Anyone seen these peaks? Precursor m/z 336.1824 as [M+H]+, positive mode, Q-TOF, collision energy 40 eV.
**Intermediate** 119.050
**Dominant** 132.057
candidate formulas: C19H21N5O (+1.5 ppm), C14H21F4N5 (+5.4 ppm), C18H25NO5 (+5.5 ppm); 28 CHNOPSFCl formulas within 10 ppm
formula: C19H21N5O
fragments: 132.057 C7H6N3+; 119.050 C8H7O+
rdbe: 12
name: 1-({imidazo[1,2-a]pyrazin-3-yl}methyl)-4-(4-methylbenzoyl)piperazine
smiles: Cc1ccc(C(=O)N2CCN(Cc3cnc4cnccn34)CC2)cc1
